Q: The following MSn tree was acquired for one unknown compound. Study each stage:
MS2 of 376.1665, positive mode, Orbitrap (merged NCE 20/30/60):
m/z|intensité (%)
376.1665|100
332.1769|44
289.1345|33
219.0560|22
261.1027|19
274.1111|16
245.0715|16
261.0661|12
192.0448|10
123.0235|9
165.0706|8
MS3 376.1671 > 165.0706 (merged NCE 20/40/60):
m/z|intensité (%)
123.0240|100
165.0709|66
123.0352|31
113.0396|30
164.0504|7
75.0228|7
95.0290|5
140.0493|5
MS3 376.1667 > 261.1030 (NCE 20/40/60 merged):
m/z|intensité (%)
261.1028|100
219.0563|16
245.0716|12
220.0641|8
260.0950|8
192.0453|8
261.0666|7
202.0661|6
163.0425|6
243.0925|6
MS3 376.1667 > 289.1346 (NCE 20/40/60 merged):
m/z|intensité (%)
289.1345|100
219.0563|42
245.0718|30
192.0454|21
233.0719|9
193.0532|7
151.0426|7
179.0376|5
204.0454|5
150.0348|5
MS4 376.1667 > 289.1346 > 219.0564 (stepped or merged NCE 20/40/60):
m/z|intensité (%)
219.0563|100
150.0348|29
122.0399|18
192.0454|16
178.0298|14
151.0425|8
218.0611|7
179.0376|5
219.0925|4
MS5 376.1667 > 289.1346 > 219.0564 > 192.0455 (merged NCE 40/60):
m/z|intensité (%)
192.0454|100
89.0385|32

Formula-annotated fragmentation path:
C19H23FN3O4+ -(C5H9NO2)-> C14H14FN2O2+
C19H23FN3O4+ -(C3H5NO2)-> C16H18FN2O2+ -(C5H10)-> C11H8FN2O2+ -(CHN)-> C10H7FNO2+
adduct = [M+H]+
formula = C19H22FN3O4
smiles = COc1c(N2CCNC(C)C2)c(F)cc2c(=O)c(C(=O)O)cn(C3CC3)c12
name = Gatifloxacin
